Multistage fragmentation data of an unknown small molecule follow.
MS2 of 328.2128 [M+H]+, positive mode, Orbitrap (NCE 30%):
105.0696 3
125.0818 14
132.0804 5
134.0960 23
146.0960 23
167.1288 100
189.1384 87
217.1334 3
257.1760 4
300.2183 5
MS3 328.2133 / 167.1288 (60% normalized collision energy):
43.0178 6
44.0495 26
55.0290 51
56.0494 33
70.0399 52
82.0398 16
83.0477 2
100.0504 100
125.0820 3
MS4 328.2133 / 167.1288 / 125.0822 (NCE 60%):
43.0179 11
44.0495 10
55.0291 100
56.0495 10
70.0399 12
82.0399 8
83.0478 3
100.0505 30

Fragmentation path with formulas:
C18H26N5O+, minus C10H11NO gives C8H15N4+, minus C3H6 gives C5H9N4+
FORMULA: C18H25N5O
SMILES: CC(C)n1ncnc1CN1CCCNC(=O)C1Cc1ccccc1
